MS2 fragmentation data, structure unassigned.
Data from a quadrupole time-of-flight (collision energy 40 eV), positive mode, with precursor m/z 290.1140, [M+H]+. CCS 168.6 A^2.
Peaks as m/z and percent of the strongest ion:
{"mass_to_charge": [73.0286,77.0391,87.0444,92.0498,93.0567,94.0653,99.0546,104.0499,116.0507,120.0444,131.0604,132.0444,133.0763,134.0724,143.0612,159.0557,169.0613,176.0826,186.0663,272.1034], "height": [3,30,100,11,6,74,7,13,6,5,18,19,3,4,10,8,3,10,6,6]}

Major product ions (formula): 132.0444 C8H6NO+; 104.0499 C7H6N+; 94.0653 C6H8N+; 87.0444 C4H7O2+; 77.0391 C6H5+
Seeing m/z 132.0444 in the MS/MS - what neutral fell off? C6H10N2O3
Chemical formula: C14H15N3O4
Unsaturation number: 9
List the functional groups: amide; benzene ring
Any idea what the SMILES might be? O=C(Cc1noc(C2COCCO2)n1)Nc1ccccc1
